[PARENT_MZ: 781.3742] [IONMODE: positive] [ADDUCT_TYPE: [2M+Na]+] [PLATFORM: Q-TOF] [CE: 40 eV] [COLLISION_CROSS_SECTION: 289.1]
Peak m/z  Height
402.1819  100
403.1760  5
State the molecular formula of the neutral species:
C19H29N3O3S
Formula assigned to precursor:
C38H58N6NaO6S2+
